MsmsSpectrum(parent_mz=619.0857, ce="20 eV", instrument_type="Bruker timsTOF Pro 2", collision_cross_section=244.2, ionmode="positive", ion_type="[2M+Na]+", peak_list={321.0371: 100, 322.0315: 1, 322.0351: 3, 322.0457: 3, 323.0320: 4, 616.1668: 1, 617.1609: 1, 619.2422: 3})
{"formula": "C14H12F2O3S"}
